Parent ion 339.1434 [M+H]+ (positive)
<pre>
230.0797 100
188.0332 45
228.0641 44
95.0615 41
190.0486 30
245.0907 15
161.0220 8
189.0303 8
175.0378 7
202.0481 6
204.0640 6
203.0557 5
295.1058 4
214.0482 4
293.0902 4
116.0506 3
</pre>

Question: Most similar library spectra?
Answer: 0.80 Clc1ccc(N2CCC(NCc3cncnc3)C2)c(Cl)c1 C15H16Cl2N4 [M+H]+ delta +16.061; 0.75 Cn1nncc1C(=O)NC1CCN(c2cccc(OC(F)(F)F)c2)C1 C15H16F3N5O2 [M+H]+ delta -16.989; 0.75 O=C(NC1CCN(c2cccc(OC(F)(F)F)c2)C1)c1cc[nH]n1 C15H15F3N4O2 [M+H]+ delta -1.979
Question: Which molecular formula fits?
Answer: C16H17F3N4O
Question: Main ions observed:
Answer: 230.0797 C11H11F3NO+, 228.0641 C11H9F3NO+, 188.0332 C8H5F3NO+
Question: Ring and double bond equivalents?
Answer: 9
Question: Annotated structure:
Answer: FC(F)(F)Oc1cccc(N2CCC(NCc3cncnc3)C2)c1
Question: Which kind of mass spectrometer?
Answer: Bruker timsTOF Pro 2
Question: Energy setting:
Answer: 40 eV
Question: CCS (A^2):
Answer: 164.6
